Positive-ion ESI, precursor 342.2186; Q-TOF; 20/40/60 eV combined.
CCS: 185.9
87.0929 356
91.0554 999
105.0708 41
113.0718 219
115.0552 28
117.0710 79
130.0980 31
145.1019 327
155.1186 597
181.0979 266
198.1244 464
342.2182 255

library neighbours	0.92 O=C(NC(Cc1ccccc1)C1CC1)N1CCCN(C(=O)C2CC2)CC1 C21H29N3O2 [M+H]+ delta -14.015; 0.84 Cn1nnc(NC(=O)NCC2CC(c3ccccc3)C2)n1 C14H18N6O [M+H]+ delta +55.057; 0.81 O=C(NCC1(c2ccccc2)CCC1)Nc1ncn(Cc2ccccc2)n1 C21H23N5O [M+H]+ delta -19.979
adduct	[M+H]+
candidate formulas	C20H27N3O2 (+2.9 ppm), C12H31N5O4S (+4.8 ppm), C16H33ClFNO3 (-5.8 ppm), C17H31N3O2S (-7.0 ppm), C13H32FN5S2 (+8.8 ppm); 28 CHNOPSFCl formulas within 10 ppm
formula	C20H27N3O2
fragments	198.1244 C9H16N3O2+; 155.1186 C8H15N2O+; 145.1019 C11H13+; 91.0554 C7H7+; 87.0929 C4H11N2+
diagnostic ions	91.0554 = benzyl/tropylium
groups	amide; urea; benzene ring; piperazine
smiles	O=C(NC(Cc1ccccc1)C1CC1)N1CCN(C(=O)C2CC2)CC1
